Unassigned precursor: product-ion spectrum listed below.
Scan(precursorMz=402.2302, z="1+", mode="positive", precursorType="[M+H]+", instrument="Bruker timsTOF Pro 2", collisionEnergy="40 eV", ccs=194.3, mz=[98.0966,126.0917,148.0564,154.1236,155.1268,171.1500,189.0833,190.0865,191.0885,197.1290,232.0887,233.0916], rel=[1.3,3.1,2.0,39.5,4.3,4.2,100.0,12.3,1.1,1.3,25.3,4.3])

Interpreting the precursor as [M+H]+ gives M = 402.2302 - 1.0073, i.e. 401.2229 Da.
formula_candidates=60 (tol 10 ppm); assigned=C21H28FN5O2; error=+0.5 ppm; rdbe=10
Top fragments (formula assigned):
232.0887 C12H11FN3O+, loss of C9H18N2O
189.0833 C11H10FN2+, loss of C10H19N3O2
171.1500 C9H19N2O+, loss of C12H10FN3O
154.1236 C9H16NO+, loss of C12H13FN4O
126.0917 C7H12NO+, loss of C14H17FN4O
Bond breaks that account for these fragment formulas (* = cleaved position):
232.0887 *C(=O)NC(c1cccc(F)c1)c1nccn1C
189.0833 *C(c1cccc(F)c1)c1nccn1C
171.1500 *NCCCN1CCCCCC1=O
154.1236 *CCCN1CCCCCC1=O
Matched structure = 3-[(3-fluorophenyl)(1-methyl-1H-imidazol-2-yl)methyl]-1-[3-(2-oxoazepan-1-yl)propyl]urea, C21H28FN5O2, Cn1ccnc1C(NC(=O)NCCCN1CCCCCC1=O)c1cccc(F)c1
